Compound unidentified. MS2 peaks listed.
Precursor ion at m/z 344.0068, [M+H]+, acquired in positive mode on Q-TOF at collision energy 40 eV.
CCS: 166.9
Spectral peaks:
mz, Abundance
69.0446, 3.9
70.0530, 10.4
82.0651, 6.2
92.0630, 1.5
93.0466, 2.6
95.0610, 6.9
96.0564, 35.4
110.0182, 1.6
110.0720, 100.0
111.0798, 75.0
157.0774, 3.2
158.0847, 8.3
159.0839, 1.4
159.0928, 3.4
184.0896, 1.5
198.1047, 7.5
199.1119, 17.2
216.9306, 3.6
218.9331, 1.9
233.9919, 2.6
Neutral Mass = 342.9990
Precursor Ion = C12H15BrN3O2S+
Fragments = 216.9306 C7H6BrOS+; 110.0720 C5H8N3+; 96.0564 C4H6N3+; 95.0610 C5H7N2+
Formula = C12H14BrN3O2S
Rdbe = 7
Smiles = c1(C)ccc(Br)c(S(=O)(=O)Nc2[nH]nc(C)c2C)c1
